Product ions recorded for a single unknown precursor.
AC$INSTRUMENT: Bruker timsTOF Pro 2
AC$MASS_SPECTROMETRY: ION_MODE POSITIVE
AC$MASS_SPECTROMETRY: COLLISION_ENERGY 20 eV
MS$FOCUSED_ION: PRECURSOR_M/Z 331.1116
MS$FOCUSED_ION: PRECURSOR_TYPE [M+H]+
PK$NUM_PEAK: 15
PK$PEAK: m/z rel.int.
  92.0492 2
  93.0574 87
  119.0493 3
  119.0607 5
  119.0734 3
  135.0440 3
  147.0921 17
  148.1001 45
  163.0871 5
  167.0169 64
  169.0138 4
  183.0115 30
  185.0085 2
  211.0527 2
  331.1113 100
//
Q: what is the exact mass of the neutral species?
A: 330.1038
Q: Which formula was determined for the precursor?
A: C17H19N2O3S+
Q: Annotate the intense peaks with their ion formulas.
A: 183.0115 C8H7O3S+, 167.0169 C8H7O2S+, 148.1001 C9H12N2+, 147.0921 C9H11N2+, 119.0607 C7H7N2+, 93.0574 C6H7N+
Q: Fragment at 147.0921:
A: C9H11N2+
Q: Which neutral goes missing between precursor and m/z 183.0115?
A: C9H12N2
Q: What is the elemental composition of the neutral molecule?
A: C17H18N2O3S
Q: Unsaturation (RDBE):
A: 10
Q: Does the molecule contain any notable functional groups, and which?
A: sulfonamide, benzene ring, pyridine
Q: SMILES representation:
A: c1(CN(C2CC2)S(=O)(=O)c2ccc3c(c2)CCO3)ccccn1
